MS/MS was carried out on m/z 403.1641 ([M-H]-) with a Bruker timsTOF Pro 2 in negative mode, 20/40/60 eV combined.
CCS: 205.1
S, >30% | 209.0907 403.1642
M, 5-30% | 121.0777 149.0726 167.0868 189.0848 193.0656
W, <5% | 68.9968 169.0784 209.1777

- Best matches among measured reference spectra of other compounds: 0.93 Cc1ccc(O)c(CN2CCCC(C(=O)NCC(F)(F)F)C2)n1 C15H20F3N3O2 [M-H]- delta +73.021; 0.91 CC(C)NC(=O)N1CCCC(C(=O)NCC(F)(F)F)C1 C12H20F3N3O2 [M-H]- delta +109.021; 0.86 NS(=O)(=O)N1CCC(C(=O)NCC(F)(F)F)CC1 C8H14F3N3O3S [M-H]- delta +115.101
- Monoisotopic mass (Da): 404.1712
- Top-ranked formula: C22H23F3N2O2
- Which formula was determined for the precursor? C22H22F3N2O2-
- Annotate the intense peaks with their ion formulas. 209.0907 C8H12F3N2O-; 193.0656 C14H9O-; 189.0848 C8H11F2N2O-; 169.0784 C8H10FN2O-; 167.0868 C13H11-; 68.9968 CF3-
- Can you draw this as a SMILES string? O=C(NCC(F)(F)F)C1CCN(C(=O)Cc2ccc(-c3ccccc3)cc2)CC1
